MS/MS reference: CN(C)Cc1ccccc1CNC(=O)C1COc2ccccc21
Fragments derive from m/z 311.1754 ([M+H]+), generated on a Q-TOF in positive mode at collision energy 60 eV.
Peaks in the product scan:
- BIG PEAKS [above 30% of base peak]: 91.055
- MID-SIZE PEAKS [5-30%]: 77.039; 93.071; 105.070; 119.050; 120.081
- SMALL PEAKS [below 5%]: 118.066
